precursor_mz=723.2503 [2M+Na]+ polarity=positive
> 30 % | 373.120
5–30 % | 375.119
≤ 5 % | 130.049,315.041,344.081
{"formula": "C17H22N2O4S", "groups": "sulfonamide, benzene ring, pyridine", "smiles": "c1c(OCC)c(C)cc(OCC)c1S(=O)(=O)Nc1cccc(C)n1", "instrument": "Bruker timsTOF Pro 2", "collision_energy": "stepped 20/40/60 eV", "ccs": "271.9"}
